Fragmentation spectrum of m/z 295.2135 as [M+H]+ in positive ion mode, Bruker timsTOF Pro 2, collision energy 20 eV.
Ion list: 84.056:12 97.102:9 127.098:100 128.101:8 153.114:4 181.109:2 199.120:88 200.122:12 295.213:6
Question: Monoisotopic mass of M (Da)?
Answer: 294.2056
Question: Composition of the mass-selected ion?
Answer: C15H27N4O2+
Question: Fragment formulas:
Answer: 199.120 C8H15N4O2+; 153.114 C7H13N4+; 127.098 C5H11N4+; 97.102 C7H13+; 84.056 C3H6N3+
Question: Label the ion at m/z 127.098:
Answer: C5H11N4+
Question: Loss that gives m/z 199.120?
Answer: C7H12
Question: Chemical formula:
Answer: C15H26N4O2
Question: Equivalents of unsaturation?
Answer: 5
Question: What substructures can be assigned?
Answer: amide
Question: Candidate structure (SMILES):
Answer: CC(OC1CCCCCC1)C(=O)N(C)Cc1ncnn1C
